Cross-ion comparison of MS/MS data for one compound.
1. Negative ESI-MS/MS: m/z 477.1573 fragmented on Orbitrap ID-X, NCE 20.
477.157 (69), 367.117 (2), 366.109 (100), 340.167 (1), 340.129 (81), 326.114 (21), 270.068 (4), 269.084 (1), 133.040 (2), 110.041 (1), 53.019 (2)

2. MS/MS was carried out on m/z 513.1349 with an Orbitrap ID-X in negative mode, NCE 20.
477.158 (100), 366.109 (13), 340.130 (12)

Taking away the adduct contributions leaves 478.1646 from 477.1573 as [M-H]-, 478.1655 from 513.1349 as [M+Cl]-.
FORMULA	C25H23FN4O5
FRAGMENTS	from the [M-H]- precursor, 366.109 C19H16N3O5-; 340.129 C18H18N3O4-; 326.114 C17H16N3O4-
SMILES	n1cccc2c1c(=O)n(CCc1ccc(OC)c(OC)c1)c(=O)n2CC(=O)Nc1ccc(F)cc1
